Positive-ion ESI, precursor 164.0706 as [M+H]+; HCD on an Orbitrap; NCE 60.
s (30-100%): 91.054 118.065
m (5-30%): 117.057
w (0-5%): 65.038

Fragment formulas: 118.065 C8H8N+; 117.057 C8H7N+; 91.054 C7H7+. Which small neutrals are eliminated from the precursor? CH2O2 (formic acid (or H2O + CO)) to 118.065. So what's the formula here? C9H9NO2. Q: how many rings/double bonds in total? 6. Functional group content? carboxylic acid, aniline nitrogen, benzene ring. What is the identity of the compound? Indoline-3-carboxylic acid. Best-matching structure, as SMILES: O=C(O)C1CNc2ccccc21.
